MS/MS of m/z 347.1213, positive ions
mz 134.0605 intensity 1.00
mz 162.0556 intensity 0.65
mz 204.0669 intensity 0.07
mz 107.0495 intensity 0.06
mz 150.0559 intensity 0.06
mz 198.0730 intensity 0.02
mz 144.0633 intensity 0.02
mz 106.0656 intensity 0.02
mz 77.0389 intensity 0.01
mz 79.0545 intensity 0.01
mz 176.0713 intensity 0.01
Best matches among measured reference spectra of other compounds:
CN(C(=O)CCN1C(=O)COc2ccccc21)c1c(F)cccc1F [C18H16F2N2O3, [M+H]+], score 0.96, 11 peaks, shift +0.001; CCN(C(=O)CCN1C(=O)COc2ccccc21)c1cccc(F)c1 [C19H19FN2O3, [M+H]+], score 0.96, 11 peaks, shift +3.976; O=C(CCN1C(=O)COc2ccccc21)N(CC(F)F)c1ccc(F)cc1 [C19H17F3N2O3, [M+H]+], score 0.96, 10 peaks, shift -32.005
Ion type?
[M+H]+
Formulas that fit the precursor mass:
C10H23FN4O4S2 (-1.3 ppm), C13H22N4O3S2 (+2.0 ppm), C18H16F2N2O3 (+3.2 ppm), C15H23ClN2O3S (+6.4 ppm), C8H20F2N8OS2 (-8.5 ppm); 90 CHNOPSFCl formulas within 10 ppm
Which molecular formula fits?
C18H16F2N2O3
Note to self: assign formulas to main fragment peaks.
204.0669 C11H10NO3+; 134.0605 C8H8NO+; 107.0495 C7H7O+
Which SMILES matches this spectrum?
CN(C(=O)CCN1C(=O)COc2ccccc21)c1cc(F)ccc1F
MS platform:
Bruker timsTOF Pro 2
Collision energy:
40 eV
CCS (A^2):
176.4
